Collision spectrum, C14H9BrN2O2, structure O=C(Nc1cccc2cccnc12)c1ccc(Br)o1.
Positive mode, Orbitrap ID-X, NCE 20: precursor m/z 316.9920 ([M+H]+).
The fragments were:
above 30% of base peak:
298.9813 [C14H8BrN2O+], 316.9916 [C14H10BrN2O2+]
5-30%:
171.0551 [C10H7N2O+], 172.9235 [C5H2BrO2+]
